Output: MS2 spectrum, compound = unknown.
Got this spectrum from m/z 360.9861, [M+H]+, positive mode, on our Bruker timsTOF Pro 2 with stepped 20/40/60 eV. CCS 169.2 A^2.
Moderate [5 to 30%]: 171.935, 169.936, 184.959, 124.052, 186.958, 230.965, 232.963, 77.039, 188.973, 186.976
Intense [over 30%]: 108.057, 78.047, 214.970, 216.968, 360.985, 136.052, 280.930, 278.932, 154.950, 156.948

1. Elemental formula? C12H13BrN2O4S
2. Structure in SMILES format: COc1cc(S(=O)(=O)n2ccnc2C)c(OC)cc1Br
